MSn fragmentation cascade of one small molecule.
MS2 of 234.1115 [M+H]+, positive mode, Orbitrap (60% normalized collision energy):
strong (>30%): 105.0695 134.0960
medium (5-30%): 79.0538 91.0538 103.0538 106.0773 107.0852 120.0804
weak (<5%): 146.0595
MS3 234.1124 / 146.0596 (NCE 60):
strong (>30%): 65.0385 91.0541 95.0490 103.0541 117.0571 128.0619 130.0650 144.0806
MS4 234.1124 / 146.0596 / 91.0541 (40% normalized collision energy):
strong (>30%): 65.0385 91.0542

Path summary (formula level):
C13H16NO3+, minus C4H8O2 gives C9H8NO+, minus C2HNO gives C7H7+
Formula	C13H15NO3
Smiles	Cc1c(C)cccc1N1CC(C(=O)O)CC1=O
